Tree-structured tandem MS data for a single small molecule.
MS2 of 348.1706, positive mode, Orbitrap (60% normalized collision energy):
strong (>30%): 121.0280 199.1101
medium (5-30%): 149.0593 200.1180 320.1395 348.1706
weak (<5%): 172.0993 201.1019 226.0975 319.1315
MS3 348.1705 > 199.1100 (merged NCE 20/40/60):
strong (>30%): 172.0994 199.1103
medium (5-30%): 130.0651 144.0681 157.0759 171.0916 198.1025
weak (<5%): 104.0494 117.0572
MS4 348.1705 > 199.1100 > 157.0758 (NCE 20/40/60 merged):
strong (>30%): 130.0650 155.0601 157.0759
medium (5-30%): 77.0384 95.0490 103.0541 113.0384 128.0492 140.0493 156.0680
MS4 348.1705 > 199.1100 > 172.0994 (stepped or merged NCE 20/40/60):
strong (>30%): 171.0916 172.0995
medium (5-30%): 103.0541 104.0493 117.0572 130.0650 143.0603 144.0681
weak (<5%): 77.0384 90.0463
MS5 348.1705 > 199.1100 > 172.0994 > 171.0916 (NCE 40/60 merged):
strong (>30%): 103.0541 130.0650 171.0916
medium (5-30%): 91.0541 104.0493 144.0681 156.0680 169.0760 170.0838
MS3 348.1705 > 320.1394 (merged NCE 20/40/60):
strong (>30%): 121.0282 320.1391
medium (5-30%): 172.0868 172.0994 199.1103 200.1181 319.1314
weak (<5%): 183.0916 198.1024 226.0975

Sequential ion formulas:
C21H22N3O2+ -(C9H9O2)-> C12H13N3+ -(C2H4N)-> C10H9N2+
C21H22N3O2+ -(C9H9O2)-> C12H13N3+ -(CHN)-> C11H12N2+ -(H)-> C11H11N2+
C21H22N3O2+ -(C2H4)-> C19H18N3O2+
- How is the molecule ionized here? [M+H]+
- Neutral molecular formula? C21H21N3O2
- Can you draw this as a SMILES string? CCOc1ccc(C(=O)Nc2cccc(-c3cnc4n3CCC4)c2)cc1
